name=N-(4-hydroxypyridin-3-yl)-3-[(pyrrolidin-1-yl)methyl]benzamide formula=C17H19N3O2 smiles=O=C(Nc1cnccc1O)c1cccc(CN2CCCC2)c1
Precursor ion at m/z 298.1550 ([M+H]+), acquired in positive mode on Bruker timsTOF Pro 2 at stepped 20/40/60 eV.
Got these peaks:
Tall, > 30 %: m/z 91.055 119.050 298.156
Medium, 5–30 %: m/z 89.040 90.047 118.042 137.035 188.107 210.079 211.087 227.081 280.145
